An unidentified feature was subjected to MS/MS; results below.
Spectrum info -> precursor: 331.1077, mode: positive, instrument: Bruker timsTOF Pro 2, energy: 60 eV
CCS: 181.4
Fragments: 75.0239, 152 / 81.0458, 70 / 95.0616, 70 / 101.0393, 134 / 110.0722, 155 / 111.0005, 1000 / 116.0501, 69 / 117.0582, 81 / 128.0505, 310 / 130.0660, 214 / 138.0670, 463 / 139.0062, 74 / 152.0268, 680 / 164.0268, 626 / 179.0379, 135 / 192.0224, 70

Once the [M+H]+ adduct is accounted for, M = 331.1077 - 1.0073 = 330.1004 Da.
Elemental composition C15H15ClN6O (+2.5 ppm, RDBE 11), picked from 77 formulas within 10 ppm.
Fragment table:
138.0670 C6H8N3O+, loss of C9H8ClN3
111.0005 C6H4Cl+, loss of C9H12N6O
110.0722 C5H8N3+, loss of C10H8ClN3O
95.0616 C5H7N2+, loss of C10H9ClN4O
81.0458 C4H5N2+, loss of C11H11ClN4O
75.0239 C6H3+, loss of C9H13ClN6O
Substructures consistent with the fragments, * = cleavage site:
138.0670 *C(=O)Nc1cc(C)nn1C
111.0005 *c1ccccc1Cl
110.0722 *Nc1cc(C)nn1C
95.0616 *c1cc(C)nn1C
Output: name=1-(2-chlorophenyl)-N-(1,3-dimethyl-1H-pyrazol-5-yl)-5-methyl-1H-1,2,3-triazole-4-carboxamide; formula=C15H15ClN6O; smiles=Cc1cc(NC(=O)c2nnn(-c3ccccc3Cl)c2C)n(C)n1
